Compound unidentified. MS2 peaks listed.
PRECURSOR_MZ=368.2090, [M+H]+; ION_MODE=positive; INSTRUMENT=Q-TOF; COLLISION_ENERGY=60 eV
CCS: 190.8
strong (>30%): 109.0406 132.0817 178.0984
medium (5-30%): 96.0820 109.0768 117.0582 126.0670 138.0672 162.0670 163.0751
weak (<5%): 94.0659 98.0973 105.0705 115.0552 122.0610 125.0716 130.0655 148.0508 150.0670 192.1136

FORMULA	C20H25N5O2
SMILES	COc1ccnc(NC2CCN(CC(=O)N3CCc4ccccc43)CC2)n1
